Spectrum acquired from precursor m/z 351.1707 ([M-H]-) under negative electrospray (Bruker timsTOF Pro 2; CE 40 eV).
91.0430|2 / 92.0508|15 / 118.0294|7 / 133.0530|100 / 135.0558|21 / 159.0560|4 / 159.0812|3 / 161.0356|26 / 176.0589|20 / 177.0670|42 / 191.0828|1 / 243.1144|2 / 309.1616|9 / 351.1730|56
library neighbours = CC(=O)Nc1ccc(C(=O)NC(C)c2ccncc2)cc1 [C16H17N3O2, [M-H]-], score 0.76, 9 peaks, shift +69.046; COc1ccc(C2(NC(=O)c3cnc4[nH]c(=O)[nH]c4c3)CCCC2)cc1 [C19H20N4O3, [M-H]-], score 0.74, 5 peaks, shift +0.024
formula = C21H24N2O3
fragments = 177.0670 C9H9N2O2-; 161.0356 C8H5N2O2-; 133.0530 C8H7NO-
smiles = COc1ccc(C2(NC(=O)c3ccc(NC(C)=O)cc3)CCCC2)cc1
